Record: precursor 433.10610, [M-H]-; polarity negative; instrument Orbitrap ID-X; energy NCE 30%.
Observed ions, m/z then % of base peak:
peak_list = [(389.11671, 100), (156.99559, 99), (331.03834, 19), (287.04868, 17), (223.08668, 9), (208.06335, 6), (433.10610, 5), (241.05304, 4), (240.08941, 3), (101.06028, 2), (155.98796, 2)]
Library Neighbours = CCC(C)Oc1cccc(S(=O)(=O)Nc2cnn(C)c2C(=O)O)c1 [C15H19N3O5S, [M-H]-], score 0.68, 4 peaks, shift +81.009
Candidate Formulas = C20H22N2O7S (-3.2 ppm), C23H24ClFO3S (+3.5 ppm), C28H18O5 (-4.7 ppm); 142 CHNOPSFCl formulas within 5 ppm
Formula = C20H22N2O7S
Smiles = c1cc(OC(=O)C(C)(C)C)ccc1S(=O)(=O)Nc1ccccc1C(=O)NCC(=O)O
Name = Sivelestat
